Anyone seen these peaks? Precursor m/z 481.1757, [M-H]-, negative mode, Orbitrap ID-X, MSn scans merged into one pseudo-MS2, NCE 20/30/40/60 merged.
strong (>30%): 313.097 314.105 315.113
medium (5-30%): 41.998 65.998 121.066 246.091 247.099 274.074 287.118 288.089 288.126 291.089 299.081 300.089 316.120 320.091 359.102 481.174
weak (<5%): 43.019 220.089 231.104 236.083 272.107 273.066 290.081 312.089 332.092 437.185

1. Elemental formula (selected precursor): C29H25N2O5-
2. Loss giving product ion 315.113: C9H10O3
3. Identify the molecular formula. C29H26N2O5
4. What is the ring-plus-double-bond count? 18
5. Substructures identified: carboxylic acid, carbamate, benzene ring
6. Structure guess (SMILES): Cc1noc(-c2ccc(-c3ccc(C4(C(=O)O)CC4)cc3)cc2)c1NC(=O)OC(C)c1ccccc1
